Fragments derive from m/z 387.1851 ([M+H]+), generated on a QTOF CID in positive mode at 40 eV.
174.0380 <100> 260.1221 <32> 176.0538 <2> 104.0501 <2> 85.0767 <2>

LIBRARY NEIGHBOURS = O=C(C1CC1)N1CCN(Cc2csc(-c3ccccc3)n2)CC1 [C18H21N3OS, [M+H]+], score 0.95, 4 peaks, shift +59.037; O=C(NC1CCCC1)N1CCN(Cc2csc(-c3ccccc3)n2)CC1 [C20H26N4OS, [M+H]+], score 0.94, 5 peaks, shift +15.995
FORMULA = C20H26N4O2S
SMILES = O=C(NC1CCCOC1)N1CCN(Cc2csc(-c3ccccc3)n2)CC1
